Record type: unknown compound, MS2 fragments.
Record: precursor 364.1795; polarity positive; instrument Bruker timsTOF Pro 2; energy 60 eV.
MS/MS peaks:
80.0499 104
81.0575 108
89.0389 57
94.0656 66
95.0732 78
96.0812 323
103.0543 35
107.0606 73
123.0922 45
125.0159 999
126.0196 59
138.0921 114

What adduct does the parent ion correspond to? [M+H]+. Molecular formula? C19H26ClN3O2. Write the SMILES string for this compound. Cc1noc(C)c1CC(C)NC(=O)NCC(C)(C)c1cccc(Cl)c1. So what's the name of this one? 1-[2-(3-chlorophenyl)-2-methylpropyl]-3-[1-(3,5-dimethyl-1,2-oxazol-4-yl)propan-2-yl]urea.
